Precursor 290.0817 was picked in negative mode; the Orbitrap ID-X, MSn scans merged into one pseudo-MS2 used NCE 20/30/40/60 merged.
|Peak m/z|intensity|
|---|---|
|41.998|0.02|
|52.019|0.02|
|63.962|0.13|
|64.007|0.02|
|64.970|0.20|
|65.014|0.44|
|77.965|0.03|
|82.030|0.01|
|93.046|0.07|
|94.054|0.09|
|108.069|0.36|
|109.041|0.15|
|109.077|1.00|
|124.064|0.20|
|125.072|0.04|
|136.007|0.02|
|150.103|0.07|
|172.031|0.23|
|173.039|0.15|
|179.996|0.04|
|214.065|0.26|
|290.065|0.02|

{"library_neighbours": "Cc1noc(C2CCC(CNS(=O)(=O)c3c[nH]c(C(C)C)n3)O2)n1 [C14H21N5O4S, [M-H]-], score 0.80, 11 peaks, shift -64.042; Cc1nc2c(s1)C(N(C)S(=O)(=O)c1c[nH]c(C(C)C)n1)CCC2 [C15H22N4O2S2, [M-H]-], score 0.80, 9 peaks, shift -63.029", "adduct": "[M-H]-", "formula": "C10H17N3O5S", "smiles": "COCC(NS(=O)(=O)c1cnc(C(C)C)[nH]1)C(=O)O"}
